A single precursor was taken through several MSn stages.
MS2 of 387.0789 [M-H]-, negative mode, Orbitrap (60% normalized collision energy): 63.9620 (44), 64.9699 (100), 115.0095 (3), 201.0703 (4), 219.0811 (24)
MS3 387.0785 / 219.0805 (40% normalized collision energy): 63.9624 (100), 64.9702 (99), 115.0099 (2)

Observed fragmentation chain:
C16H20ClN2O5S-, minus C8H5ClO2 gives C8H15N2O3S-
1. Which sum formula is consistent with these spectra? C16H21ClN2O5S
2. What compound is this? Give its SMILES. Cc1c(Cl)cc(C(=O)O)cc1S(=O)(=O)NCC1(N2CCOCC2)CC1
